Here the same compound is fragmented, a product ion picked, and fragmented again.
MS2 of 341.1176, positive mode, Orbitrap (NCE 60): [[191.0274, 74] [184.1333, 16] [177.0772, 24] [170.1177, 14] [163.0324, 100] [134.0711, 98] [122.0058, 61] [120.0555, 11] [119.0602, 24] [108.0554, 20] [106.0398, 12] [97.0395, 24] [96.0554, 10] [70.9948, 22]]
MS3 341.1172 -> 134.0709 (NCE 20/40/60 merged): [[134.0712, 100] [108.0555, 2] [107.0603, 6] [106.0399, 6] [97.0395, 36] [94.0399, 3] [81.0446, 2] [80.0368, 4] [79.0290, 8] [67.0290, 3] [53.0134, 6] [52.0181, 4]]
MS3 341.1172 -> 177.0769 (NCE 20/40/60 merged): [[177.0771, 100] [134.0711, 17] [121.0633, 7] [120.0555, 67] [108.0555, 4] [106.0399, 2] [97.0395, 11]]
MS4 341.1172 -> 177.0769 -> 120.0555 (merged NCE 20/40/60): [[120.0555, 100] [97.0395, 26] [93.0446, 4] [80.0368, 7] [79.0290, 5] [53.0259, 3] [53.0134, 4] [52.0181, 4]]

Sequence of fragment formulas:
C16H17N6OS+ -(C9H9N3OS)-> C7H8N3+
C16H17N6OS+ -(C8H8N2S)-> C8H9N4O+ -(C2H3NO)-> C6H6N3+
- Precursor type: [M+H]+
- Molecular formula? C16H16N6OS
- Structure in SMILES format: Cc1nc(-n2cccc2)sc1C(=O)N1CC(Nc2ncccn2)C1
